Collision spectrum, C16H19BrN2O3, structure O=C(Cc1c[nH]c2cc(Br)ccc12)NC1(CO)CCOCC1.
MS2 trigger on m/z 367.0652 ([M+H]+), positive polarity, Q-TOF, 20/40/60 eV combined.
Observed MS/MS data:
tall, > 30 %: 207.9762 [C9H7BrN+] 252.9975 [C10H10BrN2O+] | medium, 5–30 %: 129.0584 [C9H7N+] 130.0660 [C9H8N+] 349.0553 [C16H18BrN2O2+] 367.0654 [C16H20BrN2O3+] | short, ≤ 5 %: 97.0654 [C6H9O+] 132.1025 [C6H14NO2+] 174.0800 [C10H10N2O+] 235.9711 [C10H7BrNO+]
